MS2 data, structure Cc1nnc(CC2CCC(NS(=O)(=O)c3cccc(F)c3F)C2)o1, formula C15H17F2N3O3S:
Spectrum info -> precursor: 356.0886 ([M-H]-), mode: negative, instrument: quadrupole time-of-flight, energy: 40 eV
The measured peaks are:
Product m/z       RelativeIntensity Ion
-----------------------------------------------------
93.0140           0.06              C6H2F-
97.0402           0.06              C4H5N2O-
113.0213          1.00              C6H3F2-
158.9928          0.06
176.9822          0.60              C6H3F2O2S-
238.0342          0.12              C11H9FNO2S-
279.0623          0.05
299.0666          0.32
Collision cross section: 178.2
